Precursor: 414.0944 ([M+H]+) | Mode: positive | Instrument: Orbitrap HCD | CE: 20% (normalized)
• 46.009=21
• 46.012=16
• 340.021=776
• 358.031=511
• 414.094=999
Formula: C20H19N3O3S2
Smiles: CC(C)(C)S(=O)(=O)c1cc2c(Nc3ccc4scnc4c3)ccnc2cc1O
